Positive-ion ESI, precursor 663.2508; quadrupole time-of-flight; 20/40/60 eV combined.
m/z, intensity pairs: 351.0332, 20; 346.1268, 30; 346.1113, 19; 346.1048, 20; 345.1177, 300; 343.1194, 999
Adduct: [2M+Na]+
Neutral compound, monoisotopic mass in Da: 320.1292
MolecularFormula: C17H21ClN2O2
